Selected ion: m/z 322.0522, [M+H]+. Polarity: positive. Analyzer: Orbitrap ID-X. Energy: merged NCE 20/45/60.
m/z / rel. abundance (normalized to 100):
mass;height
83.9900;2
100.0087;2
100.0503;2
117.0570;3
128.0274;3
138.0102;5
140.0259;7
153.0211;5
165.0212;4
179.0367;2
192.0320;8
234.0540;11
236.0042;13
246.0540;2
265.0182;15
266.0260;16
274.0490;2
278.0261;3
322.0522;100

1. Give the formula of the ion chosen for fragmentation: C13H13ClN5OS+
2. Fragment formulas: 266.0260 C10H9ClN5S+, 236.0042 C10H7ClN3S+, 234.0540 C10H9ClN5+, 140.0259 C7H7ClN+, 138.0102 C7H5ClN+
3. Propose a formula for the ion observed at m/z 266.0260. C10H9ClN5S+
4. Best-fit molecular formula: C13H12ClN5OS
5. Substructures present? ketone; aniline nitrogen; thioether; benzene ring; aryl chloride
6. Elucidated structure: CC(=O)CSc1nnc2n1N=CN(c1cccc(Cl)c1)C2
